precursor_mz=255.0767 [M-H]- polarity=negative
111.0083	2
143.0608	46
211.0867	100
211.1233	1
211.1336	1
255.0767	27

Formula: C14H12N2O3
Rdbe: 10
Groups: carboxylic acid; amide; benzene ring; pyridine
Smiles: O=C(O)C1CC1C(=O)Nc1ccc2ncccc2c1
Instrument: Orbitrap ID-X
Collision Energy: 20% (normalized)
